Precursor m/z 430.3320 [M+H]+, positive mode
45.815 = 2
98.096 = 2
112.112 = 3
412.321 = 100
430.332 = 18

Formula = C27H43NO3
Fragments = 412.321 C27H42NO2+
Class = Steroids and steroid derivatives / Steroidal alkaloids
Smiles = C1C(C)CCC2N1CC1C3CC4C(CC(=O)C5CC(O)CCC54C)C3CCC1C2(C)O
Reported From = Fritillaria thunbergii, Fritillaria cirrhosa, among others
Instrument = Orbitrap ID-X
Collision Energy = NCE 45
